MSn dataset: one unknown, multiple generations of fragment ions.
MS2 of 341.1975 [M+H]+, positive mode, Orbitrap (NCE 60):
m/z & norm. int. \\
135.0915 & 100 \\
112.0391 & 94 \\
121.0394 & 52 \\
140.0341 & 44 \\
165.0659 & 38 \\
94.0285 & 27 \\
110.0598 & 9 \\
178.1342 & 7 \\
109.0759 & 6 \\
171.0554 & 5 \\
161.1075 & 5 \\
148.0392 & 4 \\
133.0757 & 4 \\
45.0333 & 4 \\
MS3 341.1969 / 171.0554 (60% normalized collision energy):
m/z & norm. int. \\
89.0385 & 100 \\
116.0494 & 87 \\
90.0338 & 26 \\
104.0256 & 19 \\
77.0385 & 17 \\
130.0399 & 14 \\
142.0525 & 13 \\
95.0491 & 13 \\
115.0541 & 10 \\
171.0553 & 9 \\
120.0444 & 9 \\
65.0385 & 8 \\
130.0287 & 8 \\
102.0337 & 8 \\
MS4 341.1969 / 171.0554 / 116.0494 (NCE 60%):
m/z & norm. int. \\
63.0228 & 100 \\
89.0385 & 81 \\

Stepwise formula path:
C19H25N4O2+, minus C9H18N2O gives C10H7N2O+, minus C2HNO gives C8H6N+
1. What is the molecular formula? C19H24N4O2
2. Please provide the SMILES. Cc1ccnc(N2CCN(C(=O)c3cccc(OC(C)C)n3)CC2)c1
